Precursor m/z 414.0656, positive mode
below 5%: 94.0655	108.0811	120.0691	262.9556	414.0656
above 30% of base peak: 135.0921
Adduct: [M+H]+
Candidate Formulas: C14H21Cl2N3O5S (+1.0 ppm), C18H15ClF3N3OS (+1.6 ppm), C10H21FNO11PS (+6.4 ppm), C20H14Cl2FN5 (-6.5 ppm); 241 CHNOPSFCl formulas within 10 ppm
Formula: C18H15ClF3N3OS
Smiles: Cn1ncc2c1CCCC2NC(=O)c1sc2cc(C(F)(F)F)ccc2c1Cl
Instrument: Bruker timsTOF Pro 2
Collision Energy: 40 eV
Ccs: 196.0
